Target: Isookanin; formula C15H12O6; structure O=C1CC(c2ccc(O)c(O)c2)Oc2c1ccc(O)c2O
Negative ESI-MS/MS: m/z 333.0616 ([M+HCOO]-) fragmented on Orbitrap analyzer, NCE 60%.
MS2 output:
**above 30% of base peak** 135.044 [C8H7O2-]
**5-30%** 107.013 [C6H3O2-]; 123.008 [C6H3O3-]; 151.003 [C7H3O4-]; 169.013
